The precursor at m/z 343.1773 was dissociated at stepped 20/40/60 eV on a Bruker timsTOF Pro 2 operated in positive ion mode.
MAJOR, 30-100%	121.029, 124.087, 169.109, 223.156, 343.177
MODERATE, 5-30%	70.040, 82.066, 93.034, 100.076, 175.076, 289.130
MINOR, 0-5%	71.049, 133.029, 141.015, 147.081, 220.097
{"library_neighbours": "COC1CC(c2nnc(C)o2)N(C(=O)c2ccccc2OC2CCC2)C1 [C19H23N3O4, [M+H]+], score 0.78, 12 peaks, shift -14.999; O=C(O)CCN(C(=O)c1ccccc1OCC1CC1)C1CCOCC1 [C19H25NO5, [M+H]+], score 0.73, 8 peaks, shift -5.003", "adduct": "[M+H]+", "formula": "C18H22N4O3", "fragments": "289.130 C14H17N4O3+; 175.076 C11H11O2+; 169.109 C7H13N4O+; 124.087 C6H10N3+; 121.029 C7H5O2+; 100.076 C5H10NO+; 82.066 C5H8N+; 70.040 C2H4N3+", "groups": "amide; alcohol; benzene ring; pyrrolidine", "smiles": "O=C(c1ccccc1OCC1CC1)N1CCC(O)(Cn2ccnn2)C1"}
